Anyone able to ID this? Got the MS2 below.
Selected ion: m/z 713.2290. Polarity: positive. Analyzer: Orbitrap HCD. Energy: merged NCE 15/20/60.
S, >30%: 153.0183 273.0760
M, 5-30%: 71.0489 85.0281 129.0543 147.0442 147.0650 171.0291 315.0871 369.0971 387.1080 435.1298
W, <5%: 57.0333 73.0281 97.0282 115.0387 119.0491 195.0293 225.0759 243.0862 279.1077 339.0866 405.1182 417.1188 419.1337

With [M+H]+ as the ion type, we get M = 713.2290 - 1.0073 = 712.2217.
729 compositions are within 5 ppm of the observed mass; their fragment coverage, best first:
C35H43Cl2FO10 0.0 ppm, 100%
C31H39Cl2F5N4O5 -0.1 ppm, 100%
C27H37N8O13P -0.1 ppm, 100%
C38H32N8O5S +0.1 ppm, 100%
C32H40O18 +0.4 ppm, 100%
Rather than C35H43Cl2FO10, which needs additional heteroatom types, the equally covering C32H40O18 is selected (+0.4 ppm, RDBE 13).
Top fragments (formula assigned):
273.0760 C15H13O5+, loss of C17H28O13
171.0291 C7H7O5+, loss of C25H34O13
153.0183 C7H5O4+, loss of C25H36O14
147.0442 C9H7O2+, loss of C23H34O16
129.0543 C6H9O3+, loss of C26H32O15
85.0281 C4H5O2+, loss of C28H36O16
71.0489 C4H7O+, loss of C28H34O17
The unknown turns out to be Theaflavanoside II; its formula is C32H40O18 and its SMILES is c1cc(O)ccc1C1CC(=O)c2c(O)cc(OC3OC(COC4OCC(O)C(O)C4O)C(O)C(O)C3OC3OC(C)C(O)C(O)C3O)cc2O1.
From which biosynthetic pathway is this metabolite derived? Shikimates and Phenylpropanoids > Flavonoids
Detected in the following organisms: Camellia sinensis
